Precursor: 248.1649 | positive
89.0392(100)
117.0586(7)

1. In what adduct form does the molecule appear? [M+H-H2O]+
2. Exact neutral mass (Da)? 265.1678
3. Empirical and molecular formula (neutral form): C15H23NO3
4. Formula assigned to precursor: C15H22NO2+
5. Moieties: amide; alcohol; methoxy; benzene ring
6. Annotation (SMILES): CCN(CC(C)(C)O)C(=O)c1ccc(COC)cc1
7. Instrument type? Bruker timsTOF Pro 2
8. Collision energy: 60 eV
9. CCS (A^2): 165.0
